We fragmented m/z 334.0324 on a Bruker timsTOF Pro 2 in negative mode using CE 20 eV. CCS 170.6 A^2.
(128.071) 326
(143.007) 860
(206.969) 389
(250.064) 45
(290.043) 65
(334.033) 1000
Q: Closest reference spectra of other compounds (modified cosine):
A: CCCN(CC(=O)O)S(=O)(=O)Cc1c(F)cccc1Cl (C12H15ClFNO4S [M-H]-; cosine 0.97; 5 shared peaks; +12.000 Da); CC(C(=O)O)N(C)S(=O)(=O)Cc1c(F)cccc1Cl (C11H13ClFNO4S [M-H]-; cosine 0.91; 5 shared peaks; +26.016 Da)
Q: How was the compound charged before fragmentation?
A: [M-H]-
Q: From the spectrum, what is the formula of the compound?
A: C13H15ClFNO4S
Q: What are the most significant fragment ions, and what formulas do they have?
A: 290.043 C12H14ClFNO2S-; 206.969 C7H5ClFO2S-; 143.007 C7H5ClF-; 128.071 C6H10NO2-
Q: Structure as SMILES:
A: O=C(O)C1CCCCN1S(=O)(=O)Cc1c(F)cccc1Cl
